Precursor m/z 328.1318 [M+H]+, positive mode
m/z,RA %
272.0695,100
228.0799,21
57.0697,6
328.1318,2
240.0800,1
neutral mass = 327.1253
formula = C14H21N3O4S
fragments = 272.0695 C10H14N3O4S+, 228.0799 C9H14N3O2S+, 57.0697 C4H9+
diagnostic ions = 57.0697 = butyl cation
smiles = Cc1nc(N2CCN(C(=O)OC(C)(C)C)CC2)sc1C(=O)O
instrument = Orbitrap ID-X
collision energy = NCE 15
